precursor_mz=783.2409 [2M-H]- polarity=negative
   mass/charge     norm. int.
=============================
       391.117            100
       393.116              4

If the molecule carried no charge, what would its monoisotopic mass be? 392.1251
Elemental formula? C18H21ClN4O4
DBE: 10
Which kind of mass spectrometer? Bruker timsTOF Pro 2
Which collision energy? 20 eV
Collision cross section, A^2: 276.6
